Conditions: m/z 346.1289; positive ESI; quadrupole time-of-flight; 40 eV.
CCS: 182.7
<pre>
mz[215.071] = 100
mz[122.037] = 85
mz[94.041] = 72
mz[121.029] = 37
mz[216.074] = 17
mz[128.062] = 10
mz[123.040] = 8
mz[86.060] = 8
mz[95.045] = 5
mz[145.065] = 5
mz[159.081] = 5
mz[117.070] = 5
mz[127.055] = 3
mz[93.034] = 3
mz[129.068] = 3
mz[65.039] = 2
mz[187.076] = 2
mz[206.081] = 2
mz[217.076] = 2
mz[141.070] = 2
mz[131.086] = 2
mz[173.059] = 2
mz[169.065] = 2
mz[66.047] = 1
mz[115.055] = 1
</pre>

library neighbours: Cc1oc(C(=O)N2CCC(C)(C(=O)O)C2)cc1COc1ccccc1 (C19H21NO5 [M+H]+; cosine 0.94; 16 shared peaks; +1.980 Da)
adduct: [M+H]+
formula: C18H19NO6
smiles: Cc1oc(C(=O)N2CCOCC2C(=O)O)cc1COc1ccccc1
